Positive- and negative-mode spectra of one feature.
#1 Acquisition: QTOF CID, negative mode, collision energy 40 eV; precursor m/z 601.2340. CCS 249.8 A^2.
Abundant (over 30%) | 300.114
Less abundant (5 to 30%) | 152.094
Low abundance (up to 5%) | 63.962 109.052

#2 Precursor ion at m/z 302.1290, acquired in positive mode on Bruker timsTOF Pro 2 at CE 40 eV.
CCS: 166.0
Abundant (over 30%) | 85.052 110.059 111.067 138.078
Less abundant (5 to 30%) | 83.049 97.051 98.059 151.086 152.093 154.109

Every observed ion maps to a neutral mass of 301.1206 from 601.2340 as [2M-H]-, 301.1217 from 302.1290 as [M+H]+.
Which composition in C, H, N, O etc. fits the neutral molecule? C11H19N5O3S
Main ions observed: from the [M+H]+ precursor, 154.109 C6H12N5+; 138.078 C5H8N5+; 111.067 C4H7N4+; 97.051 C3H5N4+; 85.052 C2H5N4+
Deduced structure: O=S(=O)(CC1CCOC1)N1CCN(c2nc[nH]n2)CC1
